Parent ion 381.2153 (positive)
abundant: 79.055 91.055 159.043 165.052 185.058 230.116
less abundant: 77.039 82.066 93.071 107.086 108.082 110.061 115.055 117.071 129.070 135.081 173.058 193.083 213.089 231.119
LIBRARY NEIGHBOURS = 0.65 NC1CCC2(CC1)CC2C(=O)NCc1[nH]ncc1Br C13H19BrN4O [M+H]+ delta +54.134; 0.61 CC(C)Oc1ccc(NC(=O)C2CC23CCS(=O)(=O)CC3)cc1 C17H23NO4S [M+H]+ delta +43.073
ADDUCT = [M+H]+
FORMULA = C21H27F3N2O
SMILES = NC1CCC2(CC1)CC2C(=O)N1CCC(c2ccc(C(F)(F)F)cc2)CC1
INSTRUMENT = Bruker timsTOF Pro 2
COLLISION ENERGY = 60 eV
CCS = 199.4
